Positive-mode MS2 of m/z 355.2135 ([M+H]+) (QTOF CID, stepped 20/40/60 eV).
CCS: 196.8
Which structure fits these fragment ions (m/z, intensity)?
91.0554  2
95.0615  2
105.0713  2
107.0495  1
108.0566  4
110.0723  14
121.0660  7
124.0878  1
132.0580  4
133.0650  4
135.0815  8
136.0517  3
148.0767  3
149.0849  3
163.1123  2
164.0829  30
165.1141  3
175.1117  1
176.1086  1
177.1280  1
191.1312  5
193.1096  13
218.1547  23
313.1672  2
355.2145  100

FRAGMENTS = 218.1547 C14H20NO+, 164.0829 C8H10N3O+, 110.0723 C5H8N3+
FORMULA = C20H26N4O2
RDBE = 10
GROUPS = lactam, tertiary amine, benzene ring, pyrazole
SMILES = CCCOc1ccc2c(c1)CCN(C1CCN(c3cnn(C)c3)C1=O)C2
